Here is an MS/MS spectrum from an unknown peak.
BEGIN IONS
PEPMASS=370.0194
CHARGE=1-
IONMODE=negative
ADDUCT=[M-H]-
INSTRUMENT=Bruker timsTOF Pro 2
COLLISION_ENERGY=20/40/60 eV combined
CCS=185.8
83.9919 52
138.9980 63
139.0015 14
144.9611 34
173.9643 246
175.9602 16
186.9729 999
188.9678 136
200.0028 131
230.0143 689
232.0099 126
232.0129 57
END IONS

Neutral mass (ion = [M-H]-): 370.0194 + 1.0073 = 371.0267 Da.
Candidate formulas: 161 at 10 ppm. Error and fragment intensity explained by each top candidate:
C8H6ClF4N9O2 -0.6 ppm, 100%
C15H15Cl2N3O2S +1.3 ppm, 97%
C11H16ClFN3O4PS -1.3 ppm, 100%
C14H15ClN3O3PS +1.8 ppm, 100%
C12H16Cl2FN3O3S -1.8 ppm, 100%
Coverage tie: C15H15Cl2N3O2S and C8H6ClF4N9O2. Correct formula C15H15Cl2N3O2S, mass error +1.3 ppm, RDBE 9.
Explained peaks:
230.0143 C10H10Cl2NO-, loss of C5H4N2OS
186.9729 C8H5Cl2O-, loss of C7H9N3OS
144.9611 C6H3Cl2-, loss of C9H11N3O2S
138.9980 C5H3N2OS-, loss of C10H11Cl2NO
83.9919 C3H2NS-, loss of C12H12Cl2N2O2
Structure: O=C(NCc1nccs1)N1CCOC(c2ccc(Cl)c(Cl)c2)C1 (C15H15Cl2N3O2S).
